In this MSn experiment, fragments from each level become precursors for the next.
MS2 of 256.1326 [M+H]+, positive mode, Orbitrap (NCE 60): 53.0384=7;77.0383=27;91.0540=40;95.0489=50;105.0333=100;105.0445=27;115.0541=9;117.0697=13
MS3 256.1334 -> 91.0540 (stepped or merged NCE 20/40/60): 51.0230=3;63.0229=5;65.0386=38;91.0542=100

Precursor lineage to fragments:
C16H18NO2+ -(C9H11NO2)-> C7H7+
1. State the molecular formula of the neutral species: C16H17NO2
2. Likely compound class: Benzenoids > Benzene and substituted derivatives > Phenethylamines
3. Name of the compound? N-benzoylphenylalaninol
4. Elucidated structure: O=C(NC(CO)Cc1ccccc1)c1ccccc1
